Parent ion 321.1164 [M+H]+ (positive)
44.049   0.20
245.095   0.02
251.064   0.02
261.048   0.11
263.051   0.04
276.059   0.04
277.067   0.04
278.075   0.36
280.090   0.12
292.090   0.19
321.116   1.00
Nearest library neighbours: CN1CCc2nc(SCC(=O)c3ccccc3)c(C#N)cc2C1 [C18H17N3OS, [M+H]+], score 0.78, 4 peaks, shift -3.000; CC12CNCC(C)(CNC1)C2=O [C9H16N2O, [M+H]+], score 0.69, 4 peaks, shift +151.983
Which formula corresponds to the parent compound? C18H16N4S
Formula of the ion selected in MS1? C18H17N4S+
Major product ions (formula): 292.090 C17H14N3S+; 280.090 C16H14N3S+; 278.075 C16H12N3S+; 277.067 C16H11N3S+; 276.059 C16H10N3S+; 263.051 C15H9N3S+; 261.048 C16H9N2S+; 44.049 C2H6N+
Structure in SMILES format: CN1CCc2nc3sc(C#N)c(N)c3c(-c3ccccc3)c2C1
Which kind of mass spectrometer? Orbitrap ID-X, MSn scans merged into one pseudo-MS2
CE: NCE 20/40/45/60 merged
